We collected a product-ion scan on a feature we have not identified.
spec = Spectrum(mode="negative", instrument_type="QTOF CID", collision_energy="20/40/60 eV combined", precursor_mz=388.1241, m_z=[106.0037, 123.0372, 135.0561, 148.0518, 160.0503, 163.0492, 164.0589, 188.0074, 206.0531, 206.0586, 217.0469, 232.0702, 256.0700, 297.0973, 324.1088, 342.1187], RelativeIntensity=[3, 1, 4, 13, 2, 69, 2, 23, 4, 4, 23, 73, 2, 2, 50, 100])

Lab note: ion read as [M+HCOO]-, so M = 388.1241 - 44.9982 = 343.1259 Da.
Taking C14H16F3N5O2 from the 59 candidates at 10 ppm (+0.8 ppm error, RDBE 8).
Fragments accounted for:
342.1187 C14H15F3N5O2-, loss of formic acid from the adduct (CH2O2)
324.1088 C14H13F3N5O-, loss of CH4O3
232.0702 C9H9F3N3O-, loss of C6H8N2O3
188.0074 C6HF3N3O-, loss of C9H16N2O3
163.0492 C6H6F3N2-, loss of C9H11N3O4
148.0518 C7H6N3O-, loss of C8H11F3N2O3
135.0561 C7H7N2O-, loss of C8H10F3N3O3
Matched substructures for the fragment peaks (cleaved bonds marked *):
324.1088 *C1CC(NC(=O)c2cn(CC)nc2C(F)(F)F)C1n1cccn1
232.0702 *CC(*)NC(=O)c1cn(CC)nc1C(F)(F)F
188.0074 *Cn1cc(C(=O)N*)c(C(F)(F)F)n1
163.0492 *c1cn(CC)nc1C(F)(F)F
Structure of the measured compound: 1-ethyl-N-[(1S,2R,3R)-3-hydroxy-2-(1H-pyrazol-1-yl)cyclobutyl]-3-(trifluoromethyl)-1H-pyrazole-4-carboxamide, C14H16F3N5O2, CCn1cc(C(=O)NC2CC(O)C2n2cccn2)c(C(F)(F)F)n1.
